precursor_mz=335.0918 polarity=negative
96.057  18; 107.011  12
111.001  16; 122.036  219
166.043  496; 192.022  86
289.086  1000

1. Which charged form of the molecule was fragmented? [M+HCOO]-
2. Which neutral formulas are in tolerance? C14H15ClN4O (+0.5 ppm), C14H14F4O2 (+2.1 ppm), C13H20Cl2N2O (-5.8 ppm), C20H12F2 (+10.0 ppm); 48 CHNOPSFCl formulas within 10 ppm
3. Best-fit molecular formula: C14H15ClN4O
4. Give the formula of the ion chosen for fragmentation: C15H16ClN4O3-
5. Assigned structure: Cn1cc(NC(=O)NC2(c3cccc(Cl)c3)CC2)cn1
6. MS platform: Bruker timsTOF Pro 2
7. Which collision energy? 20 eV
8. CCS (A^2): 183.3
